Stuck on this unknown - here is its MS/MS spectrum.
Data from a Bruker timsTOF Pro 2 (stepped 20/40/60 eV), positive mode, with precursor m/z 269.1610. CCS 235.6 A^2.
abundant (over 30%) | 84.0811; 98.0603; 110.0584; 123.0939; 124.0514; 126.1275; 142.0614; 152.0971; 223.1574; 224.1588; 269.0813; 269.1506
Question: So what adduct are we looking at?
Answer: [M+H]+
Question: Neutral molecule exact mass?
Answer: 268.1535
Question: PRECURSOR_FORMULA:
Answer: C12H21N4O3+
Question: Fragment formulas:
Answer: 223.1574 C11H19N4O+, 124.0514 C5H6N3O+, 98.0603 C5H8NO+, 84.0811 C5H10N+
Question: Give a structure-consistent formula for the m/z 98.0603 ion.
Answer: C5H8NO+
Question: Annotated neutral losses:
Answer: CH2O2 (formic acid (or H2O + CO)) to 223.1574
Question: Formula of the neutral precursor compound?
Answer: C12H20N4O3
Question: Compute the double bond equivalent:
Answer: 5
Question: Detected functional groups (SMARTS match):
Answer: carboxylic acid, amide
Question: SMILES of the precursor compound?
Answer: CCn1cc(C(=O)N(C)C(CC(C)C)C(=O)O)nn1
